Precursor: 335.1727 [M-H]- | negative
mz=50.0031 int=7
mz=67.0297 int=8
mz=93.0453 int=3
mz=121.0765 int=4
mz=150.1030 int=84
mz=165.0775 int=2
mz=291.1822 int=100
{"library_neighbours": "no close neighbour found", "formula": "C16H24N4O4", "precursor_ion": "C16H23N4O4-", "neutral_losses": "CO2 (carbon dioxide) to 291.1822", "smiles": "CC1CN(C(=O)N2CCC(n3ccc(C(=O)O)n3)CC2)CC(C)O1", "name": "1-{1-[(2R,6S)-2,6-dimethylmorpholine-4-carbonyl]piperidin-4-yl}-1H-pyrazole-3-carboxylic acid", "instrument": "Orbitrap ID-X", "collision_energy": "NCE 30%"}
